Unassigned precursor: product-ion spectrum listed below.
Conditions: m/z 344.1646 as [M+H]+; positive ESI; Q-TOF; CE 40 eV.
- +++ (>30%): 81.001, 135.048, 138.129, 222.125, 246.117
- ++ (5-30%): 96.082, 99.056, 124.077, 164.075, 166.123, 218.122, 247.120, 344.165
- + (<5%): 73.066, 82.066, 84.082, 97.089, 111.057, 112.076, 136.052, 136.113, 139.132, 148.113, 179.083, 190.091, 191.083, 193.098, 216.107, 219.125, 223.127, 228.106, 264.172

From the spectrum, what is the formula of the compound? C15H25N3O4S
What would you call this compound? 1-(3-methanesulfonyl-2-methylpropyl)-N-(5-methyl-1,2-oxazol-3-yl)piperidine-4-carboxamide
Candidate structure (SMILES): Cc1cc(NC(=O)C2CCN(CC(C)CS(C)(=O)=O)CC2)no1
